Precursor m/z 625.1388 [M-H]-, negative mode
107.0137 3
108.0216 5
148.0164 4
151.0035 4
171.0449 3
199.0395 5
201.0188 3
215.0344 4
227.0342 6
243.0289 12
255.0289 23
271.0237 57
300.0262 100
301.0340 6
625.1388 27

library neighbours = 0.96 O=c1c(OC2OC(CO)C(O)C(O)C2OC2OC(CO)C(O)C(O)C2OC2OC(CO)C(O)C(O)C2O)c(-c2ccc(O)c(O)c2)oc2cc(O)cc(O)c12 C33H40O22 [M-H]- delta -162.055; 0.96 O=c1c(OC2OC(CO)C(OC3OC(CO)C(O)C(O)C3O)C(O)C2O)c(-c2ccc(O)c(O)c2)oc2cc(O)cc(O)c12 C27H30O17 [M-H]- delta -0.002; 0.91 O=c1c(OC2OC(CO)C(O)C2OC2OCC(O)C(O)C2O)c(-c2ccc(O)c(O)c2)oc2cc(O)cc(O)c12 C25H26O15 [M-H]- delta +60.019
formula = C27H30O17
name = Baimaside
smiles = O=c1c(OC2OC(CO)C(O)C(O)C2OC2OC(CO)C(O)C(O)C2O)c(-c2ccc(O)c(O)c2)oc2cc(O)cc(O)c12
reported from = Equisetum arvense, Warburgia stuhlmannii, Thevetia peruviana and 13 more
instrument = Orbitrap ID-X, MSn scans merged into one pseudo-MS2
collision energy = NCE 20/40/45/60 merged
